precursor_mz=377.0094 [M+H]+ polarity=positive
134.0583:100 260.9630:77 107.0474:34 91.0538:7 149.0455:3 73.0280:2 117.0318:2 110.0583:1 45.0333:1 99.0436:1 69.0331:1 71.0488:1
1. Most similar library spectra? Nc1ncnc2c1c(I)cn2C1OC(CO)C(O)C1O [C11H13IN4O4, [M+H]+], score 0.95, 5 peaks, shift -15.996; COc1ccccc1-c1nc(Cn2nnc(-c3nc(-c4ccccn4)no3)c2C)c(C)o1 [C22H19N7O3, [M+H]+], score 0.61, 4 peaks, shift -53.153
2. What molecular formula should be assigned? C11H13IN4O3
3. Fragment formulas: 260.9630 C6H6IN4+; 134.0583 C6H6N4+
4. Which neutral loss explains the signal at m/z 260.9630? C5H8O3
5. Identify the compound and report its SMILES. c1(N)ncnc2c1c(I)cn2C1CC(O)C(CO)O1
6. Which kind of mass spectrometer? Orbitrap ID-X
7. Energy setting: 60% (normalized)
